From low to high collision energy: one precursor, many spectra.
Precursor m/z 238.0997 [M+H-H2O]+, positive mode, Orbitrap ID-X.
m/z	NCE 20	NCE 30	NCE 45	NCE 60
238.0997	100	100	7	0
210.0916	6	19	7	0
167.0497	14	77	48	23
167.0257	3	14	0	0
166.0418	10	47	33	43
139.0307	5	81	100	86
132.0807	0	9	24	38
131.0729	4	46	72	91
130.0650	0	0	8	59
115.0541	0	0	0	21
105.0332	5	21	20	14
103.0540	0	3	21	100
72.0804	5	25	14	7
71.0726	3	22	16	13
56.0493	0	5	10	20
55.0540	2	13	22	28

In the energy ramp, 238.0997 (C13H17ClNO+) starts as the base peak and 103.0540 (C8H7+) ends as it.
Formula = C13H18ClNO2
Class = Organoheterocyclic compounds > Oxazinanes
Smiles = CC1NC(C)(C)COC1(O)c1cccc(Cl)c1
Name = Radafaxine
